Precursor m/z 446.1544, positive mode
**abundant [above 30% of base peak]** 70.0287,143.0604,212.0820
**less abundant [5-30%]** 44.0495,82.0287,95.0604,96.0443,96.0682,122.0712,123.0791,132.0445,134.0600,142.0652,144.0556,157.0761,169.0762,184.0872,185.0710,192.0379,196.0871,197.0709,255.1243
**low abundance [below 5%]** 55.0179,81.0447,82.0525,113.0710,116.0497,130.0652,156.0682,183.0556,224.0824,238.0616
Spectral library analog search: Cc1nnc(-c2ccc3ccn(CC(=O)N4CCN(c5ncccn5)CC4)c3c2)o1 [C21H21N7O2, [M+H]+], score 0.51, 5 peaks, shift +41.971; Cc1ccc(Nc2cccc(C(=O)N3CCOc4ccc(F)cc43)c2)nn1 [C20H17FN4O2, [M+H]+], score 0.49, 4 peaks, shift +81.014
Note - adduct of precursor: [M+H]+
Possible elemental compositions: C20H18F3N7O2 (-0.6 ppm), C16H28N7O2PS2 (-2.8 ppm), C18H31F3NO2PS2 (-3.3 ppm); 116 CHNOPSFCl formulas within 5 ppm
Elemental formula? C20H18F3N7O2
Major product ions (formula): 212.0820 C12H10N3O+; 184.0872 C11H10N3+; 143.0604 C9H7N2+; 134.0600 C8H8NO+; 44.0495 C2H6N+
Elucidated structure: CNCc1cc(Oc2ccc3c(ccn3C(=O)Nc3cc(C(F)(F)F)n(C)n3)c2)ncn1
Exam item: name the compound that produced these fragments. Acrizanib
Which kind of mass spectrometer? Orbitrap ID-X
Collision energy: 60% (normalized)
